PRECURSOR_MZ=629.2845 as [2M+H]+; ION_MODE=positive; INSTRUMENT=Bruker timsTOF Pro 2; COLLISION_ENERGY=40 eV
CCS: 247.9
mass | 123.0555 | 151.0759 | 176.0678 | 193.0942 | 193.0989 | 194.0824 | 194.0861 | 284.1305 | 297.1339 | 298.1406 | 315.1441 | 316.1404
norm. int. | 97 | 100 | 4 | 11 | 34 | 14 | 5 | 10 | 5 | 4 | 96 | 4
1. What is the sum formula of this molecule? C16H18N4O3
2. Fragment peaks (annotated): 315.1441 C16H19N4O3+; 193.0989 C10H13N2O2+; 151.0759 C9H11O2+
3. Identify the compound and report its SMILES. CCc1cc(-c2nc(Cc3ccc(OC)c(OC)c3)no2)n[nH]1
